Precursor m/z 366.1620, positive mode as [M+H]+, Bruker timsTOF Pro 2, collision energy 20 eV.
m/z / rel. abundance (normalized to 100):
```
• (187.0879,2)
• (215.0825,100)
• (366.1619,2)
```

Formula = C21H20FN3O2
Fragments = 215.0825 C12H11N2O2+
Groups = amide; benzene ring; aryl fluoride
Smiles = O=C(CCCc1nnc(-c2ccccc2)o1)N1CCCc2ccc(F)cc21
